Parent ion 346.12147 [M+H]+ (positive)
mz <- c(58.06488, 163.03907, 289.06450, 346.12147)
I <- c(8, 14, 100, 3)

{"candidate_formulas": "C15H21FNO5P (+0.2 ppm), C16H21ClFNO4 (-0.3 ppm), C17H19N3O3S (-1.5 ppm), C10H16FN9O2S (+3.0 ppm), C10H19N9OS2 (-3.5 ppm); 37 CHNOPSFCl formulas within 5 ppm", "formula": "C17H19N3O3S", "precursor_ion": "C17H20N3O3S+", "name": "METHYL 4-({5-ETHYL-4H,5H,6H,7H-[1,3]THIAZOLO[5,4-C]PYRIDIN-2-YL}CARBAMOYL)BENZOATE", "smiles": "CCN1CCc2nc(NC(=O)c3ccc(C(=O)OC)cc3)sc2C1", "instrument": "Orbitrap ID-X", "collision_energy": "NCE 20%"}
